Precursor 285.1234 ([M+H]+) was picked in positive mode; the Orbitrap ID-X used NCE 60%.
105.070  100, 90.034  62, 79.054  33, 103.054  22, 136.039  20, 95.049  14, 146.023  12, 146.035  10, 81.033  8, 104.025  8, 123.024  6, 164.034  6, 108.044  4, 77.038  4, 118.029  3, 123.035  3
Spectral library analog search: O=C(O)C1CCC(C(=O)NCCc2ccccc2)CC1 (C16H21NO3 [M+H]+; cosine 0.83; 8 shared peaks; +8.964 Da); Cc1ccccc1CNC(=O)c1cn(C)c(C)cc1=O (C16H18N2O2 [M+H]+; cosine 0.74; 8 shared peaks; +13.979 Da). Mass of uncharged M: 284.1161. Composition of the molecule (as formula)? C16H16N2O3. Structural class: Benzoic acids and derivatives. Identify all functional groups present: amide; benzene ring. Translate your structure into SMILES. O=C(NO)c1cccc(C(=O)NCCc2ccccc2)c1.
